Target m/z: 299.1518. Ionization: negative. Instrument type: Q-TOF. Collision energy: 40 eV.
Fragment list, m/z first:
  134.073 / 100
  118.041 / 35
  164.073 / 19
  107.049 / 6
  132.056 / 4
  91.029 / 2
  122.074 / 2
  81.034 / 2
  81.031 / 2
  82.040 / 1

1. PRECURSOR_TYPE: [M-H]-
2. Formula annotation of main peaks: 164.073 C9H10NO2-; 134.073 C7H8N3-; 132.056 C7H6N3-; 118.041 C6H4N3-; 107.049 C7H7O-
3. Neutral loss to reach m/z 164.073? C7H9N3
4. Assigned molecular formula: C16H20N4O2
5. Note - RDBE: 9
6. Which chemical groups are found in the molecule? amide, methoxy, benzene ring, piperidine
7. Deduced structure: COCc1ccc(C(=O)N2CCCCC2c2nc[nH]n2)cc1
8. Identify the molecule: 1-[4-(methoxymethyl)benzoyl]-2-(1H-1,2,4-triazol-3-yl)piperidine
